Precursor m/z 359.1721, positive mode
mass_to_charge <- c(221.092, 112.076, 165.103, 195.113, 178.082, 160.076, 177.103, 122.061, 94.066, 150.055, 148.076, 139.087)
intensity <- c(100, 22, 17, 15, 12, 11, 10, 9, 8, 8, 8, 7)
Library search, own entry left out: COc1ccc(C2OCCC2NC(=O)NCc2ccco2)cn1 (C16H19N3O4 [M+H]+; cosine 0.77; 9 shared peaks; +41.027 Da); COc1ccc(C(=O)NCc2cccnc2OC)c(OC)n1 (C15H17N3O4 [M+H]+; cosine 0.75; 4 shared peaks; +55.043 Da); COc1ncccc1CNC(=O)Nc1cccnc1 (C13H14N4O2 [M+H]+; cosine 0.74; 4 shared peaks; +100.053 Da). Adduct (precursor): [M+H]+. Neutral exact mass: 358.1641. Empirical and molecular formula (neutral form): C18H22N4O4. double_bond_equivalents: 10. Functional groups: methoxy; urea; pyridine. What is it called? rac-1-(5-cyclopropyl-3-methyl-1,2-oxazol-4-yl)-3-[(2R,3S)-2-(6-methoxypyridin-3-yl)oxolan-3-yl]urea. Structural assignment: COc1ccc(C2OCCC2NC(=O)Nc2c(C)noc2C2CC2)cn1. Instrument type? Bruker timsTOF Pro 2. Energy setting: 40 eV. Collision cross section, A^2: 190.6.
